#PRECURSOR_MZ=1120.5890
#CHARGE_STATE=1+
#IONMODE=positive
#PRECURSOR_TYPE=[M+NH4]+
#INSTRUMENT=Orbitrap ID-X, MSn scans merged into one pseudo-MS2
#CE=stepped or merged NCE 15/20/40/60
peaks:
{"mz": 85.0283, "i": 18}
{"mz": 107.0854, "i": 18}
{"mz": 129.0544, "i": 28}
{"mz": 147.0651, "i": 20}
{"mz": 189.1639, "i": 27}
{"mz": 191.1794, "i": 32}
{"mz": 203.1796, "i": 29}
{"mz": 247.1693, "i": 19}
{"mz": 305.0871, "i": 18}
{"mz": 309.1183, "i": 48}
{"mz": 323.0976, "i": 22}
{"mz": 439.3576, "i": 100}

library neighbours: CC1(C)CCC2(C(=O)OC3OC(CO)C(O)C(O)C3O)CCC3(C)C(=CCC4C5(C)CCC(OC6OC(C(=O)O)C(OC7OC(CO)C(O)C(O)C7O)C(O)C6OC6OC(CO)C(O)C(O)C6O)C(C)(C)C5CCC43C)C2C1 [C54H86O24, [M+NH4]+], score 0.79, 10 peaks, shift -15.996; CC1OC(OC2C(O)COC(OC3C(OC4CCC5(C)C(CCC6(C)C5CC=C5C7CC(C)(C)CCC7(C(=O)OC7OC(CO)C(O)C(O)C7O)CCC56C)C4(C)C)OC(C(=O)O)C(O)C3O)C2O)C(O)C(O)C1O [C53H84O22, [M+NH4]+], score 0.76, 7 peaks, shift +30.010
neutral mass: 1102.5560
formula: C54H86O23
fragments: 147.0651 C6H11O4+; 129.0544 C6H9O3+; 85.0283 C4H5O2+
np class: Terpenoids / Triterpenoids
smiles: CC1OC(OC2C(C(=O)O)OC(OC3CCC4(C)C(CCC5(C)C4CC=C4C6CC(C)(C)CCC6(C(=O)OC6OC(CO)C(O)C(O)C6O)CCC45C)C3(C)C)C(OC3OC(CO)C(O)C(O)C3O)C2O)C(O)C(O)C1O
